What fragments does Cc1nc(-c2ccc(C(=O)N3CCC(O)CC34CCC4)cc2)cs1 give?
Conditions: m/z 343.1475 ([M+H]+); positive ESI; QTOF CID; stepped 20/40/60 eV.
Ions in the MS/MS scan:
# HIGH (> 30 %)
174.0381 [C10H8NS+] 202.0333 [C11H8NOS+] 343.1480 [C19H23N2O2S+]
# MID (5–30 %)
133.0114 219.0599 [C11H11N2OS+]
# LOW (≤ 5 %)
79.0555 [C6H7+] 89.0398 [C7H5+] 325.1384 [C19H21N2OS+]
